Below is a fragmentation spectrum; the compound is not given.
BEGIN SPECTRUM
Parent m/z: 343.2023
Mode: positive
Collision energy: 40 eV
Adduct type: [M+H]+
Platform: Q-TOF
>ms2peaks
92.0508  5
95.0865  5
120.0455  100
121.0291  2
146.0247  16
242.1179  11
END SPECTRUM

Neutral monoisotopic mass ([M+H]+): 343.2023 - 1.0073 = 342.1950 Da
There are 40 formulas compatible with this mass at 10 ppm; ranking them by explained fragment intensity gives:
C20H26N2O3 +2.0 ppm, 100%
C15H27ClN6O +4.5 ppm, 100%
C13H26N8OS 0.0 ppm, 92%
Rather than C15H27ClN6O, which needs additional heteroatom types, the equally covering C20H26N2O3 is selected (+2.0 ppm, RDBE 9).
Here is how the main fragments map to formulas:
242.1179 C15H16NO2+, loss of C5H11NO
146.0247 C8H4NO2+, loss of C12H23NO
120.0455 C7H6NO+, loss of C13H21NO2
95.0865 C7H11+, loss of C13H16N2O3
92.0508 C6H6N+, loss of C14H21NO3
Substructures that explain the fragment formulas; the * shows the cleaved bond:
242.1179 *C(=O)c1ccc(NC(=O)CC2=CCCCC2)cc1
146.0247 *C(=O)Nc1ccc(C(*)=O)cc1
95.0865 *CC1=CCCCC1
92.0508 *Nc1ccc(*)cc1
The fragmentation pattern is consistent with C(C(=O)Nc1ccc(C(=O)NC2CCOCC2)cc1)C1=CCCCC1, formula C20H26N2O3.
